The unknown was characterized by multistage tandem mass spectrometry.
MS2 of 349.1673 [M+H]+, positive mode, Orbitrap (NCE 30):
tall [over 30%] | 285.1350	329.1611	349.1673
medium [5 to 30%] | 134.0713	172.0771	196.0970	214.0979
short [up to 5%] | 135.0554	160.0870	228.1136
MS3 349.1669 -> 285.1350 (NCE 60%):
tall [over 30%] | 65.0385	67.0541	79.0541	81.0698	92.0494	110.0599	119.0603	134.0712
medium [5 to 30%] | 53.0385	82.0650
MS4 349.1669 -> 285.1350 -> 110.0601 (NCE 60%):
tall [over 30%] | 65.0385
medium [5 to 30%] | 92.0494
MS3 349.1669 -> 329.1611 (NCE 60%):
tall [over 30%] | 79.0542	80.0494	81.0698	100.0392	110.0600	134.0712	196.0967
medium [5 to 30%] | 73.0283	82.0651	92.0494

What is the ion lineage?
C17H22FN4O3+ -(C2H5FO)-> C15H17N4O2+ -(C9H9N3O)-> C6H8NO+
C17H22FN4O3+ -(FH)-> C17H21N4O3+
Question: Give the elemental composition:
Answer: C17H21FN4O3
Question: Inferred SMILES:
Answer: Cc1cccc(-c2noc(CC3CCN(C(=O)OCCF)CC3)n2)n1
